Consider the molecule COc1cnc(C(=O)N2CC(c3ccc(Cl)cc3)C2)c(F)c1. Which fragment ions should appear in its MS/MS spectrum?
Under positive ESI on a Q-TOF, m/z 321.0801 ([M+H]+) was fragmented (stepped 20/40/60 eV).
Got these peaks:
126.035  100.0
154.030  77.3
321.080  44.1
151.031  28.0
111.012  22.5
116.062  18.2
115.055  16.4
96.025  6.5
Collision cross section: 173.0
